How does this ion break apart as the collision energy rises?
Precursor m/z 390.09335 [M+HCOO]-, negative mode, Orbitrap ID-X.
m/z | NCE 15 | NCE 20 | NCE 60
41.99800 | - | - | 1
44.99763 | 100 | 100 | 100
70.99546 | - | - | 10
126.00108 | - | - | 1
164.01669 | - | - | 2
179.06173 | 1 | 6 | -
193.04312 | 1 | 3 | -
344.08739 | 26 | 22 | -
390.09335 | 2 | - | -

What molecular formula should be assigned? C17H16FN3O2S. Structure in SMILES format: Cc1nc(-c2ccco2)sc1CNC(=O)NCc1ccc(F)cc1.
